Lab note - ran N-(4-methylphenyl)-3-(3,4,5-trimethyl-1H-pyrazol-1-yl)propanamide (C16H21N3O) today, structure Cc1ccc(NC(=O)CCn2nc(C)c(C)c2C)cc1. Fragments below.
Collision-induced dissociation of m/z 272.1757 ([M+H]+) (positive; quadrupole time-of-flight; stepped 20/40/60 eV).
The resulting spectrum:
- > 30 %: 111.0919 [C6H11N2+], 162.0919 [C10H12NO+], 165.1028 [C9H13N2O+]
- 5–30 %: 91.0544 [C7H7+], 93.0576 [C6H7N+], 106.0654 [C7H8N+], 108.0811 [C7H10N+], 120.0811 [C8H10N+], 123.0920 [C7H11N2+], 144.0812 [C10H10N+], 272.1760 [C16H22N3O+]
- ≤ 5 %: 77.0387 [C6H5+], 117.0700, 134.0968 [C9H12N+]
CCS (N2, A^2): 169.4
